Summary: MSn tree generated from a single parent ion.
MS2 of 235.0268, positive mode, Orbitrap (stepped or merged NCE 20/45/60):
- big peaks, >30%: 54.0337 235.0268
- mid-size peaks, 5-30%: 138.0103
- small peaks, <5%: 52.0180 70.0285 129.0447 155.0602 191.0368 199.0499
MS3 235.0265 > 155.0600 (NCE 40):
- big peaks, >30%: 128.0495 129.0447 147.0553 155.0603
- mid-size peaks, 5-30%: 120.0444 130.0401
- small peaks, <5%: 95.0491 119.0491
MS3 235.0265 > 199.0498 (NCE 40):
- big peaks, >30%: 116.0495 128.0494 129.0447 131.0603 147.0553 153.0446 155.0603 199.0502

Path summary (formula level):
C11H8ClN2O2+ -(CHClO2)-> C10H7N2+
C11H8ClN2O2+ -(ClH)-> C11H7N2O2+
Ionization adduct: [M+H]+
Neutral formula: C11H7ClN2O2
Q: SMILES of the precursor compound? O=C(O)c1cnc(-c2ccccc2Cl)nc1
Give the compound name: 2-(2-CHLOROPHENYL)PYRIMIDINE-5-CARBOXYLIC ACID
